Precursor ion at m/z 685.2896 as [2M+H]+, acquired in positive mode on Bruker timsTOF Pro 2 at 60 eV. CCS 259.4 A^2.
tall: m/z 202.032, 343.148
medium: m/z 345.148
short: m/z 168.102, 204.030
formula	C19H22N2O2S
groups	amide, benzene ring, pyrrolidine, thiazole
smiles	Cc1nc(-c2cccc(C(=O)N3CCC4(CCCOC4)C3)c2)cs1
